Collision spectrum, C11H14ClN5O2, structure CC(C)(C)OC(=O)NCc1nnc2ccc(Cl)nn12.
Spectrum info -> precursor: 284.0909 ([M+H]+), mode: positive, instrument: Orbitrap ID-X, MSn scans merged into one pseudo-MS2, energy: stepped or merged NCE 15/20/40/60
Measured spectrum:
50.0151 4
51.0229 11
64.0181 3
72.9838 6
74.0150 11
75.0228 39
84.9839 7
120.0429 7
155.0117 37
167.0118 100
184.0384 37
228.0284 82
